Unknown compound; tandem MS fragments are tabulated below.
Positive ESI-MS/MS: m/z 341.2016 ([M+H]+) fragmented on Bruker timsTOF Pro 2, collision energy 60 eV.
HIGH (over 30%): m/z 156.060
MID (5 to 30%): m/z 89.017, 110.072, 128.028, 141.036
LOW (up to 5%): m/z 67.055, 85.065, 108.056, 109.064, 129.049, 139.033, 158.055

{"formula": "C16H28N4O2S", "smiles": "CSc1nnc(CCCNC(=O)C2CCOCC2)n1CC(C)C"}
